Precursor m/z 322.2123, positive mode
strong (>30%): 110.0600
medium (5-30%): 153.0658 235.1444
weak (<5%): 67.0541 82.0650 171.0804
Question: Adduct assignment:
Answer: [M+H]+
Question: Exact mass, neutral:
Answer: 321.2052
Question: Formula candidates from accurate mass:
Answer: C15H29F2N3S (0.0 ppm), C17H27N3O3 (-0.7 ppm), C17H30ClF2N (+4.8 ppm); 8 CHNOPSFCl formulas within 5 ppm
Question: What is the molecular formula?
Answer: C17H27N3O3
Question: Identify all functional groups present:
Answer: tertiary amine; urea; morpholine; furan
Question: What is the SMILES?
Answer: O=C(NCC(c1ccco1)N1CCOCC1)NC1CCCCC1
Question: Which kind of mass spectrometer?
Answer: Orbitrap ID-X
Question: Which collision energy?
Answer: 30% (normalized)
